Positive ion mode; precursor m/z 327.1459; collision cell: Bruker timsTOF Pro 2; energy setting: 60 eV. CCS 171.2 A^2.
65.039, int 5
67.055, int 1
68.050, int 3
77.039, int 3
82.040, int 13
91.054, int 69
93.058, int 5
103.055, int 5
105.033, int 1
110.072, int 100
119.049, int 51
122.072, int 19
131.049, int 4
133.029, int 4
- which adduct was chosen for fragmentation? [M+H]+
- Theoretical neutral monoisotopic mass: 326.1379
- Give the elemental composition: C17H18N4O3
- Annotate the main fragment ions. 119.049 C8H7O+; 110.072 C5H8N3+; 91.054 C7H7+
- Marker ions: 91.054 = benzyl/tropylium, 77.039 = phenyl
- Count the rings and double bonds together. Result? 11
- Which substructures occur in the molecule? lactone, amide, benzene ring
- Assigned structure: c12ccccc1C(=O)OC(C(=O)N(C)Cc1nnc3n1CCC3)C2
